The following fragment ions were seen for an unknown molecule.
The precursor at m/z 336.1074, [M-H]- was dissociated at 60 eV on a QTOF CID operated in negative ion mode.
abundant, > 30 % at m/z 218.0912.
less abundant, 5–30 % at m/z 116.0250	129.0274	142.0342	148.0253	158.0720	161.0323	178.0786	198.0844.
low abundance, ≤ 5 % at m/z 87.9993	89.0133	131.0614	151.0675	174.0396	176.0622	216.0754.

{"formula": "C15H14F3N5O", "smiles": "N#Cc1c[nH]c(C(=O)N2CCCC(c3ncc(C(F)(F)F)[nH]3)C2)c1", "name": "5-{3-[5-(trifluoromethyl)-1H-imidazol-2-yl]piperidine-1-carbonyl}-1H-pyrrole-3-carbonitrile"}
